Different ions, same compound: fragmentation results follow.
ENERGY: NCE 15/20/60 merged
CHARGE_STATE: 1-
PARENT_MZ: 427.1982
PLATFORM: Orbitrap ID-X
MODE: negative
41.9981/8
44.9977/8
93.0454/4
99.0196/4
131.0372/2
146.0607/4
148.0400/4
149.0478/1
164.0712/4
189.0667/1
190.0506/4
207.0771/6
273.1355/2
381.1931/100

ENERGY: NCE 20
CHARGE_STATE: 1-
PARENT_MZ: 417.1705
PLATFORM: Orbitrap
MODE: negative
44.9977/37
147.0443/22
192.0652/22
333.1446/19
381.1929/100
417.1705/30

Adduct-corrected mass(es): 382.2000 from 427.1982 as [M+HCOO]-; 382.2011 from 417.1705 as [M+Cl]-.
formula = C21H26N4O3
fragments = from the [M+Cl]- precursor, 381.1929 C21H25N4O3-
smiles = COc1cccc(C(=O)NCC(=O)NCC2CCN(c3ccncc3)CC2)c1
